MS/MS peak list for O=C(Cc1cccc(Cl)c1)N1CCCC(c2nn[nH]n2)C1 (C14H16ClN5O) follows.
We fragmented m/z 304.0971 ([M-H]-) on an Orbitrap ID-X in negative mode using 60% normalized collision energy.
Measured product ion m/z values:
MEDIUM, 5-30%: 107.0610. TALL, >30%: 152.0935 [C6H10N5-],124.0874 [C6H10N3-],42.0093.
